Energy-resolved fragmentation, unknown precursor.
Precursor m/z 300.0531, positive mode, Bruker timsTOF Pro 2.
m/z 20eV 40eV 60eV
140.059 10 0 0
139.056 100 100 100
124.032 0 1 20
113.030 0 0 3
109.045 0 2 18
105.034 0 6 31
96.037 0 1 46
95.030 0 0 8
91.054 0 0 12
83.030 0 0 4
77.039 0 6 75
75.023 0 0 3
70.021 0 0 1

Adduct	[M+H]+
Fragments	139.056 C8H8FO+, 124.032 C7H5FO+, 109.045 C7H6F+, 105.034 C7H5O+, 96.037 C6H5F+, 91.054 C7H7+, 77.039 C6H5+
Formula	C13H14FNO2S2
Smiles	c1cc(CS(=O)Cc2csc(C)n2)cc(F)c1OC
